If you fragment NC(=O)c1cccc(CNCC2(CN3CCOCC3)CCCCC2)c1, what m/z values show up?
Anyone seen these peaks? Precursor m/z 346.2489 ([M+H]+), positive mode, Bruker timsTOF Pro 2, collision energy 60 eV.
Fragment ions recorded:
67.0547|4 (C5H7+);70.0656|7 (C4H8N+);72.0815|2 (C4H10N+);77.0391|5 (C6H5+);79.0547|12 (C6H7+);81.0703|3 (C6H9+);92.0498|2 (C6H6N+);100.0761|75 (C5H10NO+);106.0655|24 (C7H8N+);109.1014|3 (C8H13+);116.0497|3 (C8H6N+);134.0606|100 (C8H8NO+);196.1702|14 (C12H22NO+)
CCS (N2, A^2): 182.2
